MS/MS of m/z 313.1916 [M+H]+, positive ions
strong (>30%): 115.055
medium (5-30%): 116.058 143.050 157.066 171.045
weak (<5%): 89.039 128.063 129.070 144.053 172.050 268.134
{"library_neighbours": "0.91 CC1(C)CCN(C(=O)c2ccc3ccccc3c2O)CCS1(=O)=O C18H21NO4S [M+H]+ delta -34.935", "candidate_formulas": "C19H24N2O2 (+1.7 ppm), C14H24F4N2O (+5.9 ppm), C13H29ClN2O4 (+8.8 ppm), C17H23F3N2 (+9.6 ppm); 26 CHNOPSFCl formulas within 10 ppm", "formula": "C19H24N2O2", "groups": "amide; tertiary amine; benzene ring; piperidine; furan", "smiles": "CN(C)CC1CCCCN1C(=O)c1cccc(-c2ccoc2)c1", "name": "({1-[3-(furan-3-yl)benzoyl]piperidin-2-yl}methyl)dimethylamine", "instrument": "Bruker timsTOF Pro 2", "collision_energy": "60 eV"}
